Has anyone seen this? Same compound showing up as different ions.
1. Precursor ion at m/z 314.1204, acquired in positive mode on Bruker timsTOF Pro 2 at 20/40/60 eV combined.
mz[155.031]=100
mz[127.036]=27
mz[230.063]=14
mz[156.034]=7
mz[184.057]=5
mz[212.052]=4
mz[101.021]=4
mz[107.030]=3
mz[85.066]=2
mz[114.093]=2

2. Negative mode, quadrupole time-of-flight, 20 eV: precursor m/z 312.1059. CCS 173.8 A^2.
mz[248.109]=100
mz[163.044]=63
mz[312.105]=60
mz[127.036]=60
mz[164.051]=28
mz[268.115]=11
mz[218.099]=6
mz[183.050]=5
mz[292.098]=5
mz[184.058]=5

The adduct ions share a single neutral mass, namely 313.1131 from 314.1204 as [M+H]+; 313.1132 from 312.1059 as [M-H]-.
{"formula": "C15H17F2NO4", "fragments": "from the [M+H]+ precursor, 230.063 C10H10F2NO3+, 212.052 C10H8F2NO2+, 184.057 C9H8F2NO+, 155.031 C8H5F2O+, 127.036 C7H5F2+", "smiles": "N(CC(=O)O)(C(=O)c1cc(F)c(C)cc1F)C1CCOCC1", "name": "2-[1-(2,5-difluoro-4-methylphenyl)-N-(oxan-4-yl)formamido]acetic acid"}
